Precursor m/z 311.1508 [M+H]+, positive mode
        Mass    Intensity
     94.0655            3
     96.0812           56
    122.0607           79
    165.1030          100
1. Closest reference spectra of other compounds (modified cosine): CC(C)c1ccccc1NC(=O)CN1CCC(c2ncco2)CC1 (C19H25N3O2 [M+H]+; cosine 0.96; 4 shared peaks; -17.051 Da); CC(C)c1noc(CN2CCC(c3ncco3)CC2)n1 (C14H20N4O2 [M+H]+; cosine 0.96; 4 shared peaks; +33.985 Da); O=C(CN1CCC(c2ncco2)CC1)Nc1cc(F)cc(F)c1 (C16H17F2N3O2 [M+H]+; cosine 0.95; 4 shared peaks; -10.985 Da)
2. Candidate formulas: C14H27FO2S2 (-0.4 ppm), C8H20FN8O2P (+1.4 ppm), C17H18N4O2 (+1.8 ppm), C12H19ClN8 (+4.5 ppm), C10H23FN6S2 (+8.2 ppm); 32 CHNOPSFCl formulas within 10 ppm
3. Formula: C17H18N4O2
4. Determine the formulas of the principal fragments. 165.1030 C9H13N2O+, 122.0607 C7H8NO+, 96.0812 C6H10N+
5. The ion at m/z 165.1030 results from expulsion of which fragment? C8H6N2O
6. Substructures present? tertiary amine; benzene ring; piperidine; pyrimidine
7. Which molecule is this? 2-{[4-(1,3-oxazol-2-yl)piperidin-1-yl]methyl}-3,4-dihydroquinazolin-4-one
8. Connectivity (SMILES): c12ccccc1c(=O)[nH]c(CN1CCC(c3ncco3)CC1)n2
9. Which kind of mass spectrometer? Bruker timsTOF Pro 2
10. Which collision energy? 40 eV
11. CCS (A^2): 173.1
